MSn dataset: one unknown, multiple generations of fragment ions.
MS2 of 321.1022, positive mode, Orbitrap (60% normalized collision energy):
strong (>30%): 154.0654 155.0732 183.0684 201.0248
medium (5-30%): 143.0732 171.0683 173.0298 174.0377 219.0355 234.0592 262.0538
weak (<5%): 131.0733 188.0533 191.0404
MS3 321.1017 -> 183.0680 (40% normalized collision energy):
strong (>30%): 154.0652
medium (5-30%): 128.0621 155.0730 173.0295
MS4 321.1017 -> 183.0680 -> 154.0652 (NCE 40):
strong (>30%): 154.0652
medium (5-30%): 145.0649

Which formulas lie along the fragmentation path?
C14H17N4O3S+ -(C2H8N3O2S)-> C12H9NO+ -(CHO)-> C11H8N+
1. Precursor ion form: [M+H]+
2. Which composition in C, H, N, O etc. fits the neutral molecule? C14H16N4O3S
3. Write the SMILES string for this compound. Cc1cc(-n2cccc2)c(S(C)(=O)=O)cc1C(=O)N=C(N)N
4. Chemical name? Eniporide
